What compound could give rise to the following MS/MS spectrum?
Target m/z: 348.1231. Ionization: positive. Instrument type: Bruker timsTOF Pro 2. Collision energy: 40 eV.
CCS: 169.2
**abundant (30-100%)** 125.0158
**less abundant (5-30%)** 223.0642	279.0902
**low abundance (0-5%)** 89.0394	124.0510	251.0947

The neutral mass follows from [M+H]+ as 348.1231 - 1.0073 = 347.1158 Da.
Mass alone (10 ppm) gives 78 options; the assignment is C16H18ClN5O2, error +2.7 ppm, RDBE 10.
Given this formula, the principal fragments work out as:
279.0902 C14H16ClN2O2+, loss of C2H3N3
223.0642 C11H12ClN2O+, loss of C5H7N3O
125.0158 C7H6Cl+, loss of C9H13N5O2; chlorobenzyl
Here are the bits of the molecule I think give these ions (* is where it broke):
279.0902 *CCC(=O)N1CCN(Cc2ccc(Cl)cc2)C(=O)C1
223.0642 *N1CCN(Cc2ccc(Cl)cc2)C(=O)C1
125.0158 *Cc1ccc(Cl)cc1
Spectrum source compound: C(Cn1cncn1)C(=O)N1CCN(Cc2ccc(Cl)cc2)C(=O)C1, C16H18ClN5O2.
